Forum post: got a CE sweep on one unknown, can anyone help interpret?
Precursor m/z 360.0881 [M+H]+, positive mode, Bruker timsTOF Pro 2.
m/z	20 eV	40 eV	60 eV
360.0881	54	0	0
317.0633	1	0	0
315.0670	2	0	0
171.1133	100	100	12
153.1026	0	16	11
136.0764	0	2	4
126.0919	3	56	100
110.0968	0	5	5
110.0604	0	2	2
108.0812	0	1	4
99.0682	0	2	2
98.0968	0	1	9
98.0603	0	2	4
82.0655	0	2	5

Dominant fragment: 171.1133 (C8H15N2O2+) at low energy, 126.0919 (C7H12NO+) at high energy.
formula	C15H19Cl2N3O3
smiles	CC(C(=O)Nc1cc(Cl)ccc1Cl)N1CCCC(O)(C(N)=O)C1
